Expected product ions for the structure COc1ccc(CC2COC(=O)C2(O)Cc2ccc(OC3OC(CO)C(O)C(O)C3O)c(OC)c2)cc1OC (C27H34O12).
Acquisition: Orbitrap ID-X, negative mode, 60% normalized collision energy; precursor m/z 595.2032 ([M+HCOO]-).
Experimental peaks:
Mass | 44.998 | 99.008 | 122.036 | 136.052 | 193.086
Rel. Int. | 47 | 100 | 14 | 18 | 28
ion | CHO2- | C4H3O3- | C7H6O2- | C8H8O2- | C11H13O3-
